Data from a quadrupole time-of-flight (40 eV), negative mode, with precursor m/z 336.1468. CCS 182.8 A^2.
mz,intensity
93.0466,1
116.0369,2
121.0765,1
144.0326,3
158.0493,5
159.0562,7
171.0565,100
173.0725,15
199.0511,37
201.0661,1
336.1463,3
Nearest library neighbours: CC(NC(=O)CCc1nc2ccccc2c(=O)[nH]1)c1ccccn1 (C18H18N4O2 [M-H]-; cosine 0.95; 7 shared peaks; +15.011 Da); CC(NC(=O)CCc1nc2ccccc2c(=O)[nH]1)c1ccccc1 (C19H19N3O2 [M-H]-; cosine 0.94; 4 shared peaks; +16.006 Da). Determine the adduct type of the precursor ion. [M-H]-. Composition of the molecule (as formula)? C18H19N5O2. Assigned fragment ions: 199.0511 C11H7N2O2-; 173.0725 C10H9N2O-; 171.0565 C10H7N2O-; 159.0562 C9H7N2O-. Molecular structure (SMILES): n1ccc(C(C)NC(=O)CCc2nc3ccccc3c(=O)[nH]2)nc1C.
